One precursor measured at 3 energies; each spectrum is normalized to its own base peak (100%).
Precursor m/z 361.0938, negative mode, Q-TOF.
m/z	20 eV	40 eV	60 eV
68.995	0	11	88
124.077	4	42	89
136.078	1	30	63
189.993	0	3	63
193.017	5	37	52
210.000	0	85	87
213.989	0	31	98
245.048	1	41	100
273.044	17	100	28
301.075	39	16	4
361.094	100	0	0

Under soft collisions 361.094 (C16H17ClF3N2O2-) leads; under hard collisions 245.048 (C13H10ClN2O-) leads.
{"adduct": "[M-H]-", "fragments": "301.075 C16H14ClN2O2-; 245.048 C13H10ClN2O-; 210.000 C9H4ClFN2O-; 193.017 C9H6ClN2O-; 124.077 C7H10NO-; 68.995 CF3-", "formula": "C16H18ClF3N2O2", "smiles": "O=C(NC(c1ccc(Cl)cc1)C(F)(F)F)N1CCC2CCC(O)C21"}
